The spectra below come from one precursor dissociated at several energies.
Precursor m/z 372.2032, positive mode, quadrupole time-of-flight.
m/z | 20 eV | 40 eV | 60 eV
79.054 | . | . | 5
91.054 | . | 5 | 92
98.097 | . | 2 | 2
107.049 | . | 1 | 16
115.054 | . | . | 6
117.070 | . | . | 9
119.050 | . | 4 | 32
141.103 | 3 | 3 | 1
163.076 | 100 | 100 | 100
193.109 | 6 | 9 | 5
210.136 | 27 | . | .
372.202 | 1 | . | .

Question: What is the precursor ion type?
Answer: [M+H]+
Question: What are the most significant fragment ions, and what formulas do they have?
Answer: 210.136 C9H16N5O+, 163.076 C10H11O2+, 119.050 C8H7O+, 107.049 C7H7O+, 91.054 C7H7+
Question: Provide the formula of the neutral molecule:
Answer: C19H25N5O3
Question: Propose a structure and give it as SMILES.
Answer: CC(NC(=O)N1CCCC(Cn2ccnn2)C1)c1ccc2c(c1)OCCO2
